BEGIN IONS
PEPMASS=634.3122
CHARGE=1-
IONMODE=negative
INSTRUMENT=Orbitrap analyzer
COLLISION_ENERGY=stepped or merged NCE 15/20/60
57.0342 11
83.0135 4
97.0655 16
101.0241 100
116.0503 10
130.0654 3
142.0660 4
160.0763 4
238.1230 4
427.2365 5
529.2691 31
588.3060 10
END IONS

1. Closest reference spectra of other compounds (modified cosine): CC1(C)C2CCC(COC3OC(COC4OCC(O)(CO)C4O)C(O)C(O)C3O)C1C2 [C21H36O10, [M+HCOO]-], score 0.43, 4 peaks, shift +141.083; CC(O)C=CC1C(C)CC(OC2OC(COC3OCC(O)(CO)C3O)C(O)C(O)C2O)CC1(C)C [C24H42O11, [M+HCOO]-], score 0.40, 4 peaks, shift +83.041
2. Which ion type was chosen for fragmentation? [M+HCOO]-
3. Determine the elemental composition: C34H43N3O6
4. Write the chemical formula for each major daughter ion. 529.2691 C32H37N2O5-, 116.0503 C8H6N-, 97.0655 C6H9O-
5. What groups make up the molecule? amide; lactam; ketone; alcohol; benzene ring; indole
6. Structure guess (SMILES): CC(=O)NC1CC(=O)C23C(=O)NC(Cc4c[nH]c5ccccc45)C2C(C)=C(C)C(O)C3C=CCC(C)C=C(C)C(O)C1O
